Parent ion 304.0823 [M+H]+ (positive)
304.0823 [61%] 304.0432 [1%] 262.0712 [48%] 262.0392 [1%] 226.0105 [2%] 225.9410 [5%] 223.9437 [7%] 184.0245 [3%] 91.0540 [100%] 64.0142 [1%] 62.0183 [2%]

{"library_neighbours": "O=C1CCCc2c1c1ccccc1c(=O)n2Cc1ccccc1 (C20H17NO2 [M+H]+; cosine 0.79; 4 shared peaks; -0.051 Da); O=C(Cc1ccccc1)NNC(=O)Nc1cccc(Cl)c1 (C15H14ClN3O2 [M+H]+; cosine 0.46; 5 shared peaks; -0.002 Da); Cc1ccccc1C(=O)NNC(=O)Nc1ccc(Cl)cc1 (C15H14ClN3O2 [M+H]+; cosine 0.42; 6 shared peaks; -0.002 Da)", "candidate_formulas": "C16H17NOS2 (-0.4 ppm), C12H14FNO7 (-1.3 ppm), C8H19ClFN5S2 (-1.4 ppm), C8H10F5N5O2 (-1.5 ppm); 21 CHNOPSFCl formulas within 5 ppm", "formula": "C16H17NOS2", "precursor_ion": "C16H18NOS2+", "fragments": "262.0712 C14H16NS2+; 91.0540 C7H7+", "diagnostic_ions": "91.0540 = benzyl/tropylium", "rdbe": "9", "smiles": "CSc1cc(C)n(Cc2ccccc2)c(=S)c1C(C)=O", "instrument": "Orbitrap ID-X", "collision_energy": "NCE 20%"}
